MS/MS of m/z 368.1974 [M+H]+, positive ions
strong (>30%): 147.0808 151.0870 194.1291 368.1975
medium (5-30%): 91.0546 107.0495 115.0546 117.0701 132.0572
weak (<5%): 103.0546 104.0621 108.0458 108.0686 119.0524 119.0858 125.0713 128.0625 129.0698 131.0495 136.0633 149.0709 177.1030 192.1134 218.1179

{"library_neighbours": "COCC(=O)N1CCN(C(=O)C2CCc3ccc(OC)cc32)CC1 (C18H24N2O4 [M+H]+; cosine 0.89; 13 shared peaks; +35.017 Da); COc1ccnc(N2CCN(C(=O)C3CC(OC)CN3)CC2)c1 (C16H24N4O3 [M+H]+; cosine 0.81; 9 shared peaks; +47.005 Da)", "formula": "C21H25N3O3", "diagnostic_ions": "107.0495 = hydroxybenzyl; 91.0546 = benzyl/tropylium", "smiles": "COc1ccnc(N2CCN(C(=O)C3CCc4ccc(OC)cc43)CC2)c1", "instrument": "Bruker timsTOF Pro 2", "collision_energy": "20/40/60 eV combined", "ccs": "178.0"}
